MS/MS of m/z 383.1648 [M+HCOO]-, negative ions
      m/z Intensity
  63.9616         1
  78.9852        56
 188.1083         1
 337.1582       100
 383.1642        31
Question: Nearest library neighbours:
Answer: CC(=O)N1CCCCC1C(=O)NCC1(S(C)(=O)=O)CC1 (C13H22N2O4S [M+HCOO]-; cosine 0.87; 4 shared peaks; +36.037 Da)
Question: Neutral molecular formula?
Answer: C17H26N2O3S
Question: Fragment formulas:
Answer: 337.1582 C17H25N2O3S-; 78.9852 CH3O2S-
Question: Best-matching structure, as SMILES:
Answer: Cc1ccc(C(C)(C)CNC(=O)NCC2(S(C)(=O)=O)CC2)cc1
Question: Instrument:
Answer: Bruker timsTOF Pro 2
Question: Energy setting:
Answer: stepped 20/40/60 eV
Question: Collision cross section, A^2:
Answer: 202.1
